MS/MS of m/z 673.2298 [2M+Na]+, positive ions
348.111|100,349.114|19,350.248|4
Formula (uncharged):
C13H19N5O3S
Deduce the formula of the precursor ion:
C26H38N10NaO6S2+
MS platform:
Bruker timsTOF Pro 2
CE:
20 eV
CCS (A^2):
252.6
